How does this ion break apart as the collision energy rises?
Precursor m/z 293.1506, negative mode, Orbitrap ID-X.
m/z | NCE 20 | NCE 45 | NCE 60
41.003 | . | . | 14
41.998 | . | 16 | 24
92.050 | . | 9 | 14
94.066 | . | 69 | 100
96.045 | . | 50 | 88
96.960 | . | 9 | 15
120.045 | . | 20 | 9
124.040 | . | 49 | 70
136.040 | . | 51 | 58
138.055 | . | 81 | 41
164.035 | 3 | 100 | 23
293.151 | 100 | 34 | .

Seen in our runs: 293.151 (C15H21N2O4-) tops the low-energy scan, 94.066 (C6H8N-) tops the high-energy scan.
adduct	[M-H]-
fragments	164.035 C8H6NO3-, 138.055 C7H8NO2-, 136.040 C7H6NO2-, 124.040 C6H6NO2-, 120.045 C7H6NO-, 96.045 C5H6NO-, 94.066 C6H8N-, 92.050 C6H6N-
formula	C15H22N2O4
smiles	CCC1(NC(=O)Cn2c(C)cc(O)cc2=O)CCOCC1
